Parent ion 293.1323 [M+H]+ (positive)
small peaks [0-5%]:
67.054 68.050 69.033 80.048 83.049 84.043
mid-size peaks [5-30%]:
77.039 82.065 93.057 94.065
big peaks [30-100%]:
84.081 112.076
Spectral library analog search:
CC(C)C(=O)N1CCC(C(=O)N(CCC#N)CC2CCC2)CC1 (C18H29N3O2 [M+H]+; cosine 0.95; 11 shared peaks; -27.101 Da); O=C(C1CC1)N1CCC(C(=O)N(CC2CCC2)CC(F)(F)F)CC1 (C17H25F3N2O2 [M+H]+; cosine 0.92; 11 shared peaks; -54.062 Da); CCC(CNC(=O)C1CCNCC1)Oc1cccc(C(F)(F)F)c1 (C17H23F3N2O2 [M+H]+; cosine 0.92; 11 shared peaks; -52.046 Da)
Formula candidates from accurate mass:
C15H20N2O2S (+1.6 ppm), C12H19ClF2N4 (-5.5 ppm), C8H20F3N4O2P (-8.8 ppm); 31 CHNOPSFCl formulas within 10 ppm
Based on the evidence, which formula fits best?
C15H20N2O2S
Major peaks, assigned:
112.076 C6H10NO+; 94.065 C6H8N+; 93.057 C6H7N+; 84.081 C5H10N+; 77.039 C6H5+
Fingerprint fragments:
84.081 = tetrahydropyridinium (piperidine type), 77.039 = phenyl
Structure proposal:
CSc1ccccc1NC(=O)C1CCN(C(C)=O)CC1
Which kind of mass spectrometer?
Bruker timsTOF Pro 2
Energy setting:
60 eV
CCS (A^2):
171.3
